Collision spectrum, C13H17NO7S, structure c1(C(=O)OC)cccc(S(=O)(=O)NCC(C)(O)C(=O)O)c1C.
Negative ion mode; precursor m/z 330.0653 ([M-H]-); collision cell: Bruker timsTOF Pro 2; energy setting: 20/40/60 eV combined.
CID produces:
**Low (up to 5%)** 77.966 / 78.974 / 79.982 / 132.045
**Mid (5 to 30%)** 105.059 / 149.051 / 164.071
**High (over 30%)** 228.034 / 330.066
Ion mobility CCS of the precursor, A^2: 171.6
